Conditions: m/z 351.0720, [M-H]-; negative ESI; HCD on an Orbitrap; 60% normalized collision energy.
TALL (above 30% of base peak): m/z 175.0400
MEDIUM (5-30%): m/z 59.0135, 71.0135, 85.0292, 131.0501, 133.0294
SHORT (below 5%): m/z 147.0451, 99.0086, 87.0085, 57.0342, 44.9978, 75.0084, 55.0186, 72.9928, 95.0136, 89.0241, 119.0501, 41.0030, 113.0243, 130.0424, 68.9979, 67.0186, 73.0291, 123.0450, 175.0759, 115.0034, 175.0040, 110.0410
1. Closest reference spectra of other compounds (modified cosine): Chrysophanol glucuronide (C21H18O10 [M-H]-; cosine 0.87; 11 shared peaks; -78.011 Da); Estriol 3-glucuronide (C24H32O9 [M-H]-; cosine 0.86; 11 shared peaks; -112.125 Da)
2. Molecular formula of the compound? C16H16O9
3. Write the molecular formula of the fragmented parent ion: C16H15O9-
4. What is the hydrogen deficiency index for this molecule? 9
5. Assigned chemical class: Phenylpropanoids and polyketides > Coumarins and derivatives > Coumarin glycosides
6. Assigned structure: Cc1cc(=O)oc2cc(OC3OC(C(=O)O)C(O)C(O)C3O)ccc12
7. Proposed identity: 4-Methylumbelliferylglucuronide
